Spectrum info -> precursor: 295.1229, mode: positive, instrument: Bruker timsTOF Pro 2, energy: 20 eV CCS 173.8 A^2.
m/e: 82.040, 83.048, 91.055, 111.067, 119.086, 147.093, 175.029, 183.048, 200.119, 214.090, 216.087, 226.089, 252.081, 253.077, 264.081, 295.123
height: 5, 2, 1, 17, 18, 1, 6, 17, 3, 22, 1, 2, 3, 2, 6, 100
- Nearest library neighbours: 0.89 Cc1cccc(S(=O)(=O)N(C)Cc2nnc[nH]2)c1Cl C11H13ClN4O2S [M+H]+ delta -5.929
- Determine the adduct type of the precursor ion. [M+H]+
- Anyone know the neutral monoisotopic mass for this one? 294.1150
- Which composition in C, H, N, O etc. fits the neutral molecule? C13H18N4O2S
- Fragment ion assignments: 214.090 C10H16NO2S+, 119.086 C9H11+, 111.067 C4H7N4+
- Structure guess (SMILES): CC(C)c1cccc(S(=O)(=O)N(C)Cc2nnc[nH]2)c1
